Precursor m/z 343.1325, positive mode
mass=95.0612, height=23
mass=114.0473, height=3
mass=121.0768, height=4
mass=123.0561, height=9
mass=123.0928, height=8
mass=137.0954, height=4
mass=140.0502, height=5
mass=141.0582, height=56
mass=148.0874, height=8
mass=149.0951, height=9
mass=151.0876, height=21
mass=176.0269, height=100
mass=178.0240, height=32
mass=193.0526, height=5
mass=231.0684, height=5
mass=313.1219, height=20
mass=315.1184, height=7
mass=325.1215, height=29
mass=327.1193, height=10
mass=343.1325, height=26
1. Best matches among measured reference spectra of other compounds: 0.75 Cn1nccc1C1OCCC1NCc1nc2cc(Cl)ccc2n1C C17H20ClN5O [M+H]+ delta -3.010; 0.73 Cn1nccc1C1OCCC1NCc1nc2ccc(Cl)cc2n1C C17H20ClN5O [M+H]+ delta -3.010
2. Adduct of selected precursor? [M+H]+
3. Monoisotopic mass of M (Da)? 342.1247
4. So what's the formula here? C18H19ClN4O
5. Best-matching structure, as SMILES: Cn1nccc1C1OCCC1NCc1cc(Cl)cc2cccnc12
6. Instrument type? Bruker timsTOF Pro 2
7. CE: stepped 20/40/60 eV
8. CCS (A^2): 176.0
